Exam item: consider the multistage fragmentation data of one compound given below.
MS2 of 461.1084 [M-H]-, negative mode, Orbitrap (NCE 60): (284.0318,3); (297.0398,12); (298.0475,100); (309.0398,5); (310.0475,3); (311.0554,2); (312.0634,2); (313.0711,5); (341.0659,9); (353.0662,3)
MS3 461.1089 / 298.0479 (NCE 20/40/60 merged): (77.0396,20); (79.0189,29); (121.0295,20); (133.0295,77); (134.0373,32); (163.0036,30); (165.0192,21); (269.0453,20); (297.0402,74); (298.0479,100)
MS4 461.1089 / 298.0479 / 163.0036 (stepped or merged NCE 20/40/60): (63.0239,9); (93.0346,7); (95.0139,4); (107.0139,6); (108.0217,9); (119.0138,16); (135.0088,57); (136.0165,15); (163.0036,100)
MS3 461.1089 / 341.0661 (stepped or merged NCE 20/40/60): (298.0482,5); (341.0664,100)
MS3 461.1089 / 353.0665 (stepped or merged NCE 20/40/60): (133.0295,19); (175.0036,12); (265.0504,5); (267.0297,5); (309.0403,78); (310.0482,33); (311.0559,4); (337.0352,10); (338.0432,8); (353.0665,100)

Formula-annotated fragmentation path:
C22H21O11-, minus C6H11O5 gives C16H10O6-
C22H21O11-, minus C4H8O4 gives C18H13O7-
C22H21O11-, minus C3H8O4 gives C19H13O7-
Formula	C22H22O11
Smiles	COc1cc(-c2cc(=O)c3c(O)c(C4OC(CO)C(O)C(O)C4O)c(O)cc3o2)ccc1O
Name	Isoscoparin
Reported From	Isatis tinctoria, Gentiana sino-ornata and others
